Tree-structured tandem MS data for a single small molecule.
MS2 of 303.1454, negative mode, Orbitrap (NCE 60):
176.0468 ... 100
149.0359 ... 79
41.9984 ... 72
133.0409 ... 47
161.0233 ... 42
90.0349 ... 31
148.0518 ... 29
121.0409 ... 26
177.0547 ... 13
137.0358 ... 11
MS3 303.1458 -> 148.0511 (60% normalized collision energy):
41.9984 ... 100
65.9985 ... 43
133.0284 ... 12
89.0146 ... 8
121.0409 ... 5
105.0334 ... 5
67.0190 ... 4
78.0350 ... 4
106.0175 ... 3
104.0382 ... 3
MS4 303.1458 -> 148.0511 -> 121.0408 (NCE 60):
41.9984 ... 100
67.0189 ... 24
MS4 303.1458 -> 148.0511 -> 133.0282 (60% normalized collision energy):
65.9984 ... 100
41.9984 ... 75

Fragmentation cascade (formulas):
C15H19N4O3- -(C8H13NO2)-> C7H6N3O- -(CHN)-> C6H5N2O-
C15H19N4O3- -(C8H13NO2)-> C7H6N3O- -(CH3)-> C6H3N3O-
Question: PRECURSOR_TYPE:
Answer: [M-H]-
Question: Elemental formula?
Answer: C15H20N4O3
Question: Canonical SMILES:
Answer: C(=O)(C(=O)N1CCC(C)CC1)N1CCc2c(nc[nH]c2=O)C1
